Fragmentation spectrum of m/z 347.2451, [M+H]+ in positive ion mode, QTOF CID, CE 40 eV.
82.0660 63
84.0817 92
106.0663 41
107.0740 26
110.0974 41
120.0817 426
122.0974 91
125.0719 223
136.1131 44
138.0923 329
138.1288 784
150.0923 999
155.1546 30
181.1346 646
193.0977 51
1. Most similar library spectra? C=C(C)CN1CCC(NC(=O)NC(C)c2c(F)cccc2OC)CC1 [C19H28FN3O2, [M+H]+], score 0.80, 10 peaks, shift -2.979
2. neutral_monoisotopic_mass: 346.2369
3. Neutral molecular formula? C19H30N4O2
4. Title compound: 3-[(2-methoxy-4,6-dimethylpyridin-3-yl)methyl]-1-[1-(2-methylprop-2-en-1-yl)piperidin-4-yl]urea
5. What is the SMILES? C=C(C)CN1CCC(NC(=O)NCc2c(C)cc(C)nc2OC)CC1
